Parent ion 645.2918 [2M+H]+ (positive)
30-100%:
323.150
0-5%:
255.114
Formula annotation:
C18H18N4O2
What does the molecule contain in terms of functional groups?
amide, benzene ring, pyridine, imidazole
Structure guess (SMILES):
Cc1cccc(-c2ccc(C(=O)NCCn3ccnc3)c(=O)[nH]2)c1
Compound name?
N-[2-(1H-imidazol-1-yl)ethyl]-6-(3-methylphenyl)-2-oxo-1,2-dihydropyridine-3-carboxamide
Instrument:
Bruker timsTOF Pro 2
Which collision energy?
20 eV
CCS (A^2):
241.4
